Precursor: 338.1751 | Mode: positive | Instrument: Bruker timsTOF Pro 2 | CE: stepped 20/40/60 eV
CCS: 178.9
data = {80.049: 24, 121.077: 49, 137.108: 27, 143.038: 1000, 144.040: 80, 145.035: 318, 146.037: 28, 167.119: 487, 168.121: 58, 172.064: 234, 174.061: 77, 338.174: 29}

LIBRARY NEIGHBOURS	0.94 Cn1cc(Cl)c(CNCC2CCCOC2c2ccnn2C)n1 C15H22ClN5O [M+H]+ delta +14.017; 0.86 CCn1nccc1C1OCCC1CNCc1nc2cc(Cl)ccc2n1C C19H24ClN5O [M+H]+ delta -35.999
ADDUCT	[M+H]+
NEUTRAL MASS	337.1669
CANDIDATE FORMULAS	C11H21F2N7O3 (+1.3 ppm), C16H24ClN5O (+2.6 ppm), C11H21F6N5 (-6.8 ppm), C17H27N3S2 (+9.4 ppm); 37 CHNOPSFCl formulas within 10 ppm
FORMULA	C16H24ClN5O
SMILES	CCn1nccc1C1OCCC1CNCc1nn(C)c(C)c1Cl
NAME	[(4-chloro-1,5-dimethyl-1H-pyrazol-3-yl)methyl]({[(2R,3S)-2-(1-ethyl-1H-pyrazol-5-yl)oxolan-3-yl]methyl})amine
